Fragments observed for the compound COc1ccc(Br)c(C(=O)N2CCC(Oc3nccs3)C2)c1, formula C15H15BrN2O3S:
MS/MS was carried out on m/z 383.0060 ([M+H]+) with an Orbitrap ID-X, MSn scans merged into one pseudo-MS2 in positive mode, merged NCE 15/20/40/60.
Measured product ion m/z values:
```
mz = 63.023 | int = 0.244
mz = 76.031 | int = 0.067 | label = C6H4+
mz = 78.046 | int = 0.502 | label = C6H6+
mz = 81.033 | int = 0.059 | label = C5H5O+
mz = 124.052 | int = 0.228
mz = 135.044 | int = 0.057 | label = C8H7O2+
mz = 169.936 | int = 0.395 | label = C6H3BrO+
mz = 172.960 | int = 0.071 | label = C6H6BrO+
mz = 182.955 | int = 0.121
mz = 212.955 | int = 1.000 | label = C8H6BrO2+
mz = 282.013 | int = 0.294 | label = C12H13BrNO2+
mz = 383.006 | int = 0.050 | label = C15H16BrN2O3S+
```
